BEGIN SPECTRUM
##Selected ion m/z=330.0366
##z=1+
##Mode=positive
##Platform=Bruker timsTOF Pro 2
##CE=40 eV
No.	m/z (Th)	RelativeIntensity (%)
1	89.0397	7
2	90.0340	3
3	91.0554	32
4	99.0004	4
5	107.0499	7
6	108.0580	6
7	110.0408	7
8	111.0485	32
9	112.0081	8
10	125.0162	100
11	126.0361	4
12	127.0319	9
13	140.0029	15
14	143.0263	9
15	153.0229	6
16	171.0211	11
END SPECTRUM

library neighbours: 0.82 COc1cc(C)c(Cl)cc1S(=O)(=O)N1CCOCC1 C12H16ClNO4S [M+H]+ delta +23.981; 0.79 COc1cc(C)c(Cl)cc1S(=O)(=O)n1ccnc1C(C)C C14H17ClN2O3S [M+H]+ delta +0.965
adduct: [M+H]+
formula: C14H13ClFNO3S
rdbe: 8
smiles: COc1cc(C)c(Cl)cc1S(=O)(=O)Nc1ccccc1F
